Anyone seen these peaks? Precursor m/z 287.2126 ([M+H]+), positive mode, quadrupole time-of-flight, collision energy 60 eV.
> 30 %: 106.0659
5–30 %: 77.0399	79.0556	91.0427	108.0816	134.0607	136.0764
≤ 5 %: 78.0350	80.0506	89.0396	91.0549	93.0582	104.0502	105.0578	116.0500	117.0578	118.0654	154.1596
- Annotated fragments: 106.0659 C7H8N+, 79.0556 C6H7+, 77.0399 C6H5+
- Best-fit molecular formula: C18H26N2O
- Degrees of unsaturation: 7
- Identify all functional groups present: amide; pyridine; piperidine
- Assigned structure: Cc1ccc(C(=O)N2CCC(C3CCCC3)CC2)c(C)n1
- What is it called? 3-(4-cyclopentylpiperidine-1-carbonyl)-2,6-dimethylpyridine
